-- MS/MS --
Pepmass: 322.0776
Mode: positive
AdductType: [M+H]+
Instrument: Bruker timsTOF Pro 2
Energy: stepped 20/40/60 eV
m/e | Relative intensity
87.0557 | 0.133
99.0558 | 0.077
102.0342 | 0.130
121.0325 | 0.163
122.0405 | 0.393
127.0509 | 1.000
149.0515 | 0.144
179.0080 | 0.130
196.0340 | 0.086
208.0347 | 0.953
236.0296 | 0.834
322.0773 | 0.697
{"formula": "C13H12FN5O2S", "smiles": "O=C(CSc1nnc(-c2ccccc2F)[nH]1)N1CCNC1=O"}
